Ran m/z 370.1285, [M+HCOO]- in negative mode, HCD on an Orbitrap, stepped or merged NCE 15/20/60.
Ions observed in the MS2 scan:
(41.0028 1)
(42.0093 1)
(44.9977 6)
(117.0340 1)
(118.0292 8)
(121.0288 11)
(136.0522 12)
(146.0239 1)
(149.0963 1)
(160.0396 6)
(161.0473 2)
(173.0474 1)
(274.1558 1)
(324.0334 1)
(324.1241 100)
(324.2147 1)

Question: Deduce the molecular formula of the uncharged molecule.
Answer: C19H19NO4
Question: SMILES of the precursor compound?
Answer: COc1ccc(CCNc2cc(=O)oc3ccccc23)cc1OC
